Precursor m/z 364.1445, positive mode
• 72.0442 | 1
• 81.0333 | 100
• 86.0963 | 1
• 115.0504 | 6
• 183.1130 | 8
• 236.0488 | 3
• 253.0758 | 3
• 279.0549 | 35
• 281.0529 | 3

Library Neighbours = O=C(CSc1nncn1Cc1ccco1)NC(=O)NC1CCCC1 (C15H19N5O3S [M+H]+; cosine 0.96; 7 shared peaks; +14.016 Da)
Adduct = [M+H]+
Formula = C16H21N5O3S
Fragments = 279.0549 C11H11N4O3S+; 253.0758 C10H13N4O2S+; 183.1130 C9H15N2O2+; 115.0504 C4H7N2O2+; 81.0333 C5H5O+
Smiles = CC(Sc1nncn1Cc1ccco1)C(=O)NC(=O)NC1CCCC1
Instrument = Bruker timsTOF Pro 2
Collision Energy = stepped 20/40/60 eV
Ccs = 190.0
